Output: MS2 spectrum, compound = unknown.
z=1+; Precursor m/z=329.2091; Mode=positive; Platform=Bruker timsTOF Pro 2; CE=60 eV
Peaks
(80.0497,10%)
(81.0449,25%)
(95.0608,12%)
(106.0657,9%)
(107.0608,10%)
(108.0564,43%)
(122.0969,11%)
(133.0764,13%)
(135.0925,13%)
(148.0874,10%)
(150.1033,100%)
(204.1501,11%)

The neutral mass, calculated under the [M+H]+ assumption, is 329.2091 - 1.0073 = 328.2018 Da.
Of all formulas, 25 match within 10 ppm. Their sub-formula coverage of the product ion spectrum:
C14H25FN6O2 -1.5 ppm, 100%
C17H24N6O +2.0 ppm, 100%
C15H29N4O2P -3.0 ppm, 100%
C16H28N2O5 +6.1 ppm, 95%
C14H28N6OS -8.2 ppm, 100%
Rather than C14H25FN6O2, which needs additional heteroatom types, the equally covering C17H24N6O is selected (+2.0 ppm, RDBE 9).
Assigned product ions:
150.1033 C8H12N3+, loss of C9H13N3O
135.0925 C8H11N2+, loss of C9H14N4O
133.0764 C8H9N2+, loss of C9H16N4O
122.0969 C8H12N+, loss of C9H13N5O
108.0564 C5H6N3+, loss of C12H19N3O
95.0608 C5H7N2+, loss of C12H18N4O
81.0449 C4H5N2+, loss of C13H20N4O
Substructures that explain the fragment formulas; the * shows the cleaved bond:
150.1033 *N1CCCC(c2ccn[nH]2)C1
135.0925 *CCCC(C*)c1ccn[nH]1
133.0764 *CCCC(C*)c1ccn[nH]1
108.0564 *CN(*)c1cnn(C)c1
Record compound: 1'-(1-methyl-1H-pyrazol-4-yl)-3-(1H-pyrazol-5-yl)-[1,3'-bipiperidin]-2'-one [C17H24N6O] Cn1cc(N2CCCC(N3CCCC(c4ccn[nH]4)C3)C2=O)cn1
Note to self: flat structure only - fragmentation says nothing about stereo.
